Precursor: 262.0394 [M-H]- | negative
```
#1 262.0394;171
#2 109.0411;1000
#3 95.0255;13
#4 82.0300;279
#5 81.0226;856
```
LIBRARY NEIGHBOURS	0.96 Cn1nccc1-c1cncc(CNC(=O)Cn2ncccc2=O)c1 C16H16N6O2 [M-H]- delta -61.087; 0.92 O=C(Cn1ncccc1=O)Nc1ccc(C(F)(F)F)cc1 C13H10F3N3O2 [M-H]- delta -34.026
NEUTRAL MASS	263.0462
FORMULA	C12H10ClN3O2
FRAGMENTS	109.0411 C5H5N2O-
GROUPS	amide; benzene ring; aryl chloride
SMILES	O=C(Cn1ncccc1=O)Nc1cccc(Cl)c1
INSTRUMENT	Bruker timsTOF Pro 2
COLLISION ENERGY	stepped 20/40/60 eV
CCS	159.0
